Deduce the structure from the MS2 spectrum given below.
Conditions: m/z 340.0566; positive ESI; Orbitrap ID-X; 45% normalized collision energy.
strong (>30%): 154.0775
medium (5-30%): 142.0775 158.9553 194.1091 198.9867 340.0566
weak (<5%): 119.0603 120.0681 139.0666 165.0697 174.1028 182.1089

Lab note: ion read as [M+H]+, so M = 340.0566 - 1.0073 = 339.0493 Da.
Elemental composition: C13H15BrFN5, -0.5 ppm, RDBE 8.
Reading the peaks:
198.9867 C7H8BrN2+, loss of C6H8FN3
194.1091 C10H13FN3+, loss of C3H3BrN2
158.9553 C4H4BrN2+, loss of C9H12FN3
154.0775 C7H9FN3+, loss of C6H7BrN2
142.0775 C6H9FN3+, loss of C7H7BrN2
Portions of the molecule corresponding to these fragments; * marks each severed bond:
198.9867 *CC(C*)Cn1cc(Br)cn1
194.1091 *CC1CN(c2ncnc(CC)c2F)C1
158.9553 *Cn1cc(Br)cn1
142.0775 *N(*)c1ncnc(CC)c1F
Identified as CCc1ncnc(N2CC(Cn3cc(Br)cn3)C2)c1F (molecular formula C13H15BrFN5).
